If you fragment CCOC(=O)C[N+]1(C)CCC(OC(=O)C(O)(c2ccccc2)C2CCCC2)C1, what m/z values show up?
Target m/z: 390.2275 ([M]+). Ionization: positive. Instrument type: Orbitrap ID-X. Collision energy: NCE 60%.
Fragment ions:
44.049 101 C2H6N+
58.065 990 C3H8N+
74.060 464 C3H8NO+
102.055 388 C4H8NO2+
102.091 111 C5H12NO+
130.086 442 C6H12NO2+
160.097 999 C7H14NO3+
188.128 472 C9H18NO3+
